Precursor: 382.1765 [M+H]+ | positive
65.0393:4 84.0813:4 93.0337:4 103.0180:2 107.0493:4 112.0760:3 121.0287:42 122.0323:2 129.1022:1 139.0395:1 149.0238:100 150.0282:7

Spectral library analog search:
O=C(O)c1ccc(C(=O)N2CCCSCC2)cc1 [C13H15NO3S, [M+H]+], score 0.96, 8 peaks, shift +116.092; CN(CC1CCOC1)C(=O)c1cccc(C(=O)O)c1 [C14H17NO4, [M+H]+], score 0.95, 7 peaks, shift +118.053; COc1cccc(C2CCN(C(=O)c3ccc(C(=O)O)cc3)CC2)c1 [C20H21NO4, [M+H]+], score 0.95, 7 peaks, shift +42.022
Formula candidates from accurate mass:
C21H23N3O4 (+1.0 ppm), C9H23F4N9OS (+2.6 ppm), C18H30ClF2NOS (-3.3 ppm), C13H28ClN7O2S (-5.6 ppm); 79 CHNOPSFCl formulas within 10 ppm
Molecular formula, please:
C21H23N3O4
What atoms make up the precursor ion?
C21H24N3O4+
Fragment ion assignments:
149.0238 C8H5O3+, 121.0287 C7H5O2+, 107.0493 C7H7O+, 93.0337 C6H5O+, 84.0813 C5H10N+, 65.0393 C5H5+
Output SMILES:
C(N)(=O)C1CCCN(Cc2ccc(NC(=O)c3ccc(C(=O)O)cc3)cc2)C1
Instrument:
Bruker timsTOF Pro 2
Energy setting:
60 eV
CCS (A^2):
205.2
